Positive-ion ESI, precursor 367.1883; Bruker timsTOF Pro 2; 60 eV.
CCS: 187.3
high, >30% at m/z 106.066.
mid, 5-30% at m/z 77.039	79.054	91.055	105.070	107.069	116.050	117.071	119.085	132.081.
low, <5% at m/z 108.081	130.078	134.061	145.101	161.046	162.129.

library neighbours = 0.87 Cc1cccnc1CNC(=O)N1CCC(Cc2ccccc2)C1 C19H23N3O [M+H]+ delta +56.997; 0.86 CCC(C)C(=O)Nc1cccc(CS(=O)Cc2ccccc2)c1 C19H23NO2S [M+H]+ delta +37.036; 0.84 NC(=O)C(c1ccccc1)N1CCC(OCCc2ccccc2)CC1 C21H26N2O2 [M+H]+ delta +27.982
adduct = [M+H]+
candidate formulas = C19H22N6O2 (+1.6 ppm), C24H27FS (-2.0 ppm), C11H23F5N6O2 (+2.1 ppm), C18H27ClN4O2 (-3.4 ppm), C17H32FO3PS (+4.5 ppm); 60 CHNOPSFCl formulas within 10 ppm
formula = C19H22N6O2
fragments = 106.066 C7H8N+; 91.055 C7H7+; 79.054 C6H7+
diagnostic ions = 91.055 = benzyl/tropylium, 77.039 = phenyl
smiles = CCC(C)C(=O)Nc1cccc(CNC(=O)c2nc3nccc(C)n3n2)c1
